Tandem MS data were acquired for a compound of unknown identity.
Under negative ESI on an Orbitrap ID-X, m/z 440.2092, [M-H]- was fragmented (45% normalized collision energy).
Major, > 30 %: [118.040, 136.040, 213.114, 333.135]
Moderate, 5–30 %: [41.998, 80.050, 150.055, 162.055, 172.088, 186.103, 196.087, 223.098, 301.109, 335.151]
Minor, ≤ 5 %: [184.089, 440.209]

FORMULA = C26H27N5O2
SMILES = COc1ccccc1C(=O)N1CCCC2(C1)Nc1cccnc1N=C2NCc1ccccc1
